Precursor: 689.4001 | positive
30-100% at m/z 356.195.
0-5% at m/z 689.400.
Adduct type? [2M+Na]+. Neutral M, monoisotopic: 333.2052. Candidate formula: C18H27N3O3. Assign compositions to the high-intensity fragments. 356.195 C18H27N3NaO3+. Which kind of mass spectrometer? Bruker timsTOF Pro 2. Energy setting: 20 eV. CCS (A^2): 263.9.
